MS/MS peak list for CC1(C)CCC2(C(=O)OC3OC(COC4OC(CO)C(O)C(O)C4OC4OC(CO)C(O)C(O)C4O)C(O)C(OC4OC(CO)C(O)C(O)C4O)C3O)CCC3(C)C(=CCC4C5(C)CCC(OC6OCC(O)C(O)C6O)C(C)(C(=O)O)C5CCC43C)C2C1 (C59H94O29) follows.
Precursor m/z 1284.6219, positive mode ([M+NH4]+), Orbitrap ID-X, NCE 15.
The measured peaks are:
145.050 10 C6H9O4+
163.060 10 C6H11O5+
295.103 16 C11H19O9+
325.113 100 C12H21O10+
441.336 9
